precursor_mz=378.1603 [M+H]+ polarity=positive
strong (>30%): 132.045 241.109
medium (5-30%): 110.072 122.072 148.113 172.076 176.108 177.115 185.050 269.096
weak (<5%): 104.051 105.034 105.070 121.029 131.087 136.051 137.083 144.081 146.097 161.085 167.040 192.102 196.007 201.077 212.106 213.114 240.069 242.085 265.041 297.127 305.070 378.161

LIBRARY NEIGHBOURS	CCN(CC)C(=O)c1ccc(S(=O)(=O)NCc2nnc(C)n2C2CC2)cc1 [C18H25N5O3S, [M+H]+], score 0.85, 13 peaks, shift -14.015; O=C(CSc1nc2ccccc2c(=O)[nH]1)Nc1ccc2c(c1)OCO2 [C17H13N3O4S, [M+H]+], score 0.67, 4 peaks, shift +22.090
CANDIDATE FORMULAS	C12H27NO12 (-0.8 ppm), C17H23N5O3S (+2.3 ppm), C10H23F3N7O3P (-5.8 ppm), C11H28FN5O4S2 (-9.7 ppm); 94 CHNOPSFCl formulas within 10 ppm
FORMULA	C17H23N5O3S
PRECURSOR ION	C17H24N5O3S+
FRAGMENTS	269.096 C12H17N2O3S+, 196.007 C8H6NO3S+, 185.050 C6H9N4OS+, 176.108 C11H14NO+, 148.113 C10H14N+, 137.083 C6H9N4+, 122.072 C6H8N3+, 110.072 C5H8N3+
RDBE	9
SMILES	CCN(CC)C(=O)c1ccc(S(=O)(=O)NCc2nncn2C2CC2)cc1
INSTRUMENT	Bruker timsTOF Pro 2
COLLISION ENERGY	40 eV
CCS	183.8
